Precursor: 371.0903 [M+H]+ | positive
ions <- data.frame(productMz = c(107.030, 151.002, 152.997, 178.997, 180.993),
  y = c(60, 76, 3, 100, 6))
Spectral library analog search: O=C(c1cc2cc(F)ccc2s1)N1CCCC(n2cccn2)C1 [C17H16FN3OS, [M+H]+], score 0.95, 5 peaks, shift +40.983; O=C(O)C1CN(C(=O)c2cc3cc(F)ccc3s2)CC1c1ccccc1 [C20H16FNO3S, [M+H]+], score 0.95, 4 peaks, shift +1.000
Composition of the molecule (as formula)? C16H19FN2O3S2
Assign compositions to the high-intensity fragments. 178.997 C9H4FOS+; 151.002 C8H4FS+
Ring/double-bond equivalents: 8
Structure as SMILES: c1(F)ccc2sc(C(=O)N3CCCC(CNS(C)(=O)=O)C3)cc2c1
Title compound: N-{[1-(5-fluoro-1-benzothiophene-2-carbonyl)piperidin-3-yl]methyl}methanesulfonamide
Which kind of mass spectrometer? Bruker timsTOF Pro 2
Energy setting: 60 eV
CCS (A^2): 182.6
